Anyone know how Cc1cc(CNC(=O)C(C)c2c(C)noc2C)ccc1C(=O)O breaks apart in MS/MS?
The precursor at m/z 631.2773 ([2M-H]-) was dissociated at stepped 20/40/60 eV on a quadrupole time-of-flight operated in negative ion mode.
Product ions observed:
[83.0510, 9.0] / [124.0768, 3.4] / [271.1458, 18.5] / [315.1356, 100.0]
CCS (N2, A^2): 247.6
